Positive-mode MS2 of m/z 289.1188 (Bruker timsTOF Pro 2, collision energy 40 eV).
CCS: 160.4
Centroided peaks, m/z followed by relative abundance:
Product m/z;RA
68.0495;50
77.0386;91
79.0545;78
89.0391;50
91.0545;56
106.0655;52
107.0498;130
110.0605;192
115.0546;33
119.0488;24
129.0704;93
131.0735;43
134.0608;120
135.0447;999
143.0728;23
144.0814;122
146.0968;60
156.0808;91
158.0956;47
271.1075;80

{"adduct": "[M+H]+", "formula": "C15H16N2O4", "smiles": "Cc1noc(C)c1CC(=O)NCc1cccc(C(=O)O)c1"}
